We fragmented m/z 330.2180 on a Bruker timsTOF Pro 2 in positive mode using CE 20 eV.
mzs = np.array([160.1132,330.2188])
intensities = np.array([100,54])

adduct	[M+H]+
candidate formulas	C10H29FN7O2P (+0.9 ppm), C19H27N3O2 (+1.2 ppm), C14H30F3N3S (-1.6 ppm), C16H31N3O2S (-9.0 ppm), C14H25F2N7 (-9.8 ppm); 20 CHNOPSFCl formulas within 10 ppm
formula	C19H27N3O2
fragments	160.1132 C11H14N+
rdbe	8
smiles	CC1CCc2ccccc2N1CCC(=O)NC1CCC(=O)N(C)C1
name	3-(2-methyl-1,2,3,4-tetrahydroquinolin-1-yl)-N-(1-methyl-6-oxopiperidin-3-yl)propanamide
